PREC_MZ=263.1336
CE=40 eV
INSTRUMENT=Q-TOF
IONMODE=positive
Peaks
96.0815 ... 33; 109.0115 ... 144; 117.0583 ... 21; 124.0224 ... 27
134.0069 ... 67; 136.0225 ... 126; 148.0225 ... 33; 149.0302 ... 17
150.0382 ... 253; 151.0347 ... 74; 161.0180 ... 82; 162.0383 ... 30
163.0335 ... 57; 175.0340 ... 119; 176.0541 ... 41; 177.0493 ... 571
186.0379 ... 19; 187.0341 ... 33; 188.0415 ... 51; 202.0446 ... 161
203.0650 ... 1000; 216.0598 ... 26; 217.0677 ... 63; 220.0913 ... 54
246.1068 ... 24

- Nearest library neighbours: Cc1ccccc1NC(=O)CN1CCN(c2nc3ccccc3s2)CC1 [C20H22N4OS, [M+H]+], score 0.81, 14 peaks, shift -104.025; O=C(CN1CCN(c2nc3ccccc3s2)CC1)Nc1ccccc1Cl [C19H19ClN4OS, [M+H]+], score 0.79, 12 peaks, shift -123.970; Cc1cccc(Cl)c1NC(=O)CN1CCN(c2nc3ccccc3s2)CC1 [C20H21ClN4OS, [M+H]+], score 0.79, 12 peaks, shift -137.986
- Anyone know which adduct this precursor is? [M+H]+
- Give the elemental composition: C13H18N4S
- Identify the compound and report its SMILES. NCCN1CCN(c2nc3ccccc3s2)CC1
- Name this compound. 2-[4-(1,3-benzothiazol-2-yl)piperazin-1-yl]ethan-1-amine
